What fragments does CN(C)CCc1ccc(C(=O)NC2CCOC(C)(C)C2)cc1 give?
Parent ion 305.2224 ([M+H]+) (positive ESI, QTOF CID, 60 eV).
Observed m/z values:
{"peak_mz": [77.039, 79.055, 91.055, 103.055, 105.071, 128.063, 130.066, 131.051], "intensity": [38, 21, 11, 100, 61, 5, 10, 57], "assignment": ["C6H5+", "C6H7+", "C7H7+", "C8H7+", "C8H9+", "", "C9H8N+", "C9H7O+"]}
